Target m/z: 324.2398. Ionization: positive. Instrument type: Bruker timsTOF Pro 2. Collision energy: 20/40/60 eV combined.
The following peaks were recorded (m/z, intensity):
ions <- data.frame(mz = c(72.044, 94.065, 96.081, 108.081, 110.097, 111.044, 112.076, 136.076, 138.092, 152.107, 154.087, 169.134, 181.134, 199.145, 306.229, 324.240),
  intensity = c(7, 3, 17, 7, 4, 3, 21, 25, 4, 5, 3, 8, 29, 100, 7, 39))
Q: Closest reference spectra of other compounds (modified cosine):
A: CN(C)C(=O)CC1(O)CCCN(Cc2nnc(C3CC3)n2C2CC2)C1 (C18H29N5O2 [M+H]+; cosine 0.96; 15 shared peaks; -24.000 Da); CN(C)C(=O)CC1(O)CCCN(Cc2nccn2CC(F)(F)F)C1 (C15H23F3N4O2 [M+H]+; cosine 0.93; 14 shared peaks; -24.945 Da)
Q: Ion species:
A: [M+H]+
Q: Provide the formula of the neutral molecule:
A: C16H29N5O2
Q: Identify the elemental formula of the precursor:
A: C16H30N5O2+
Q: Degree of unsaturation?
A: 5
Q: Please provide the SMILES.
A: CCCn1c(C)nnc1CN1CCCC(O)(CC(=O)N(C)C)C1
